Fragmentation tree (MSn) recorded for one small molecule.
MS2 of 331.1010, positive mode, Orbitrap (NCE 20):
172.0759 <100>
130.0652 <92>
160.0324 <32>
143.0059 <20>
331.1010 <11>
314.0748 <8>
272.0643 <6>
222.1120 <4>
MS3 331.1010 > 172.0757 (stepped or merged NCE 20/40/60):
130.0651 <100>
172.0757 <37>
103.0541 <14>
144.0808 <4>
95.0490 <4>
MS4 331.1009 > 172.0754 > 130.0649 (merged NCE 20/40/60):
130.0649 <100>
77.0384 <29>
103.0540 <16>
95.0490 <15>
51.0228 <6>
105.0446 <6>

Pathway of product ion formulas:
C18H17ClFN2O+ -(C7H7ClFN)-> C11H10NO+ -(C2H2O)-> C9H8N+
{"adduct": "[M+H]+", "formula": "C18H16ClFN2O", "smiles": "O=C(CCc1ccc2[nH]ccc2c1)NCc1ccc(F)c(Cl)c1", "name": "N-[(3-CHLORO-4-FLUOROPHENYL)METHYL]-3-(1H-INDOL-5-YL)PROPANAMIDE"}
